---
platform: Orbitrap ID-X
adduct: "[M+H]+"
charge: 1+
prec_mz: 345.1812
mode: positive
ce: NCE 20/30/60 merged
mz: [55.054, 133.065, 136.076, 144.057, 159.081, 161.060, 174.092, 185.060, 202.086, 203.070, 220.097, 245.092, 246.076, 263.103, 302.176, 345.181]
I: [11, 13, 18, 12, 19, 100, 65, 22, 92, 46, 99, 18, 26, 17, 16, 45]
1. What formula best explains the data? C19H24N2O4
2. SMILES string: COc1ccc(C2NC(=O)NC(C)=C2C(=O)OC2CCCC2C)cc1
